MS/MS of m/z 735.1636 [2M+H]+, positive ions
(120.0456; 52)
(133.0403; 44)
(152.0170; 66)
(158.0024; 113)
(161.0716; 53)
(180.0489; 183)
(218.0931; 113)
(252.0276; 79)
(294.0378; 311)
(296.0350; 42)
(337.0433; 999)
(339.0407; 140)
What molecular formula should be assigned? C14H17N5O3S2. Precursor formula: C28H35N10O6S4+. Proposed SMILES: CCOc1ccccc1Nc1nnc(SCC(=O)NC(=O)NC)s1. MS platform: Bruker timsTOF Pro 2. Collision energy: 60 eV. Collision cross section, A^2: 250.5.
